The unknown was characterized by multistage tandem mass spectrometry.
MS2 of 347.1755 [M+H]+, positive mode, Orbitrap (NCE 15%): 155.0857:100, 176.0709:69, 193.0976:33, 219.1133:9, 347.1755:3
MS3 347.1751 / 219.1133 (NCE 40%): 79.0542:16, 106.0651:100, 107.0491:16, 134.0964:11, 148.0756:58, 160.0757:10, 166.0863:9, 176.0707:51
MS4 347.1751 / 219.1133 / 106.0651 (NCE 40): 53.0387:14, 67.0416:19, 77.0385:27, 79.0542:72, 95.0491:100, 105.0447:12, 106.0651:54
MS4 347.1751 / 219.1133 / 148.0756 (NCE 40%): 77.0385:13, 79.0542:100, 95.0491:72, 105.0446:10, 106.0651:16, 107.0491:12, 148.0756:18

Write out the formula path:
C22H23N2O2+, minus C10H8 gives C12H15N2O2+, minus C5H7NO2 gives C7H8N+
C22H23N2O2+, minus C10H8 gives C12H15N2O2+, minus C3H5NO gives C9H10NO+
What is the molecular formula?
C22H22N2O2
SMILES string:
CC(=O)Nc1ccc(C)c(C(=O)NC(C)c2cccc3ccccc23)c1
Chemical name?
PLpro inhibitor
